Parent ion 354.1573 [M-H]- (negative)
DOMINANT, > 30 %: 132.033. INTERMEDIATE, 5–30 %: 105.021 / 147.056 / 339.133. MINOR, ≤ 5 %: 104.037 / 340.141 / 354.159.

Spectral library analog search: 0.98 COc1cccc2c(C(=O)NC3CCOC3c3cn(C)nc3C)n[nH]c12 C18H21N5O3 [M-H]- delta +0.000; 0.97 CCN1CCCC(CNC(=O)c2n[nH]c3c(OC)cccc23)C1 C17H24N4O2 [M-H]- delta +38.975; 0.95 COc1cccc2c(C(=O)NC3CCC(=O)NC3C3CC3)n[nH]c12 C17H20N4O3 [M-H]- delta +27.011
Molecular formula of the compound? C18H21N5O3
For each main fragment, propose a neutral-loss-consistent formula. 339.133 C17H17N5O3-; 147.056 C8H7N2O-
Best-matching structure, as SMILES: COc1cccc2c(C(=O)NC3CCOC3c3cnn(C)c3C)n[nH]c12
Instrument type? Bruker timsTOF Pro 2
Collision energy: 40 eV
CCS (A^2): 202.6
